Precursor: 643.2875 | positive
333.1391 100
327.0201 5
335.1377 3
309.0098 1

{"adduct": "[2M+Na]+", "formula": "C16H20F2N2O2", "instrument": "Bruker timsTOF Pro 2", "collision_energy": "40 eV", "ccs": "242.8"}
